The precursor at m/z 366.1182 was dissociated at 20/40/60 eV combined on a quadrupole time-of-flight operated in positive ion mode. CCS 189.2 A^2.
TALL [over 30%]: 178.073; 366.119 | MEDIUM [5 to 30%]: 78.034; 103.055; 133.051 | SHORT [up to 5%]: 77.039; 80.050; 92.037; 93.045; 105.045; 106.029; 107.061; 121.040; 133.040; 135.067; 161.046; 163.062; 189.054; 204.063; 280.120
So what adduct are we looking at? [M+H]+
Elemental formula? C16H14F3N5O2
Major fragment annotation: 135.067 C6H7N4+, 133.051 C6H5N4+, 77.039 C6H5+
Informative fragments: 77.039 = phenyl
Q: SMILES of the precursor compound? CC(NC(=O)c1cnc2c(c1)nnn2C)c1ccc(OC(F)(F)F)cc1
